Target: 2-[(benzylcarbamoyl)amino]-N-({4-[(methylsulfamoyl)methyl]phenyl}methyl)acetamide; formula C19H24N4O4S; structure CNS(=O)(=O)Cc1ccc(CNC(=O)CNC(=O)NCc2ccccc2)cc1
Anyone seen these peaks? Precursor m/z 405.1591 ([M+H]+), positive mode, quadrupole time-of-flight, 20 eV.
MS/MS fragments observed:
strong (>30%): 177.103 191.082 272.107
medium (5-30%): 198.059 215.085 274.103
weak (<5%): 208.144
Collision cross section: 186.7
